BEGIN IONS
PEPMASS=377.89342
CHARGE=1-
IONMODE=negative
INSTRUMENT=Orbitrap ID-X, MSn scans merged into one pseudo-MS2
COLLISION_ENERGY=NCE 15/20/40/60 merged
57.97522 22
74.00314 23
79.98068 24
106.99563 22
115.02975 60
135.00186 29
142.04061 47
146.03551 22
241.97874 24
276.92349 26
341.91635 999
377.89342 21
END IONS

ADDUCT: [M-H]-
NEUTRAL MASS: 378.9022
FORMULA: C8H8Cl3N3O4S2
CLASS: Benzene and substituted derivatives / Benzenesulfonamides
SMILES: Nc1cc(C(Cl)=C(Cl)Cl)c(S(N)(=O)=O)cc1S(N)(=O)=O
NAME: Clorsulon
